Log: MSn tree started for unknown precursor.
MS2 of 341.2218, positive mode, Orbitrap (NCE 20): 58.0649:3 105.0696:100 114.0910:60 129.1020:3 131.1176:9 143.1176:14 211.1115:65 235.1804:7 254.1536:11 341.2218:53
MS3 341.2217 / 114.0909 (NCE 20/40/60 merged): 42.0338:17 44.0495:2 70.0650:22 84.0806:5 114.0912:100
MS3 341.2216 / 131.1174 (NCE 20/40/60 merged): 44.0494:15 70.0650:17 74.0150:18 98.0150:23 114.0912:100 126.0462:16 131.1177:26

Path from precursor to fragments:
C21H29N2O2+, minus C15H17NO gives C6H12NO+
C21H29N2O2+, minus C15H14O gives C6H15N2O+
{"adduct": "[M+H]+", "formula": "C21H28N2O2", "smiles": "Cc1ccc(COc2ccccc2CNCCN2CCOCC2)cc1"}
